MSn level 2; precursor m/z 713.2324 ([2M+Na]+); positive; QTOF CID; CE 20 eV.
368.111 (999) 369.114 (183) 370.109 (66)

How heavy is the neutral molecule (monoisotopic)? 345.1210
What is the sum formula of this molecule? C16H21F2NO3S
